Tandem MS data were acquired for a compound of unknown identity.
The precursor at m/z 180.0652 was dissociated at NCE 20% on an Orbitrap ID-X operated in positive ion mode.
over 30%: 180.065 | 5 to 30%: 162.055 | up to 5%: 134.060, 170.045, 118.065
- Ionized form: [M+H]+
- Neutral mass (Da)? 179.0582
- Parent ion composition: C9H10NO3+
- Fragment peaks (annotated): 162.055 C9H8NO2+; 134.060 C8H8NO+
- Fragment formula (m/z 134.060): C8H8NO+
- Name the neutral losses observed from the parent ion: H2O (water) to 162.055; CH2O2 (formic acid (or H2O + CO)) to 134.060
- Neutral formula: C9H9NO3
- What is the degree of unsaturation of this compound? 6
- Present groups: carboxylic acid, pyridine
- SMILES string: O=C(O)c1cc(C2CC2)[nH]c(=O)c1
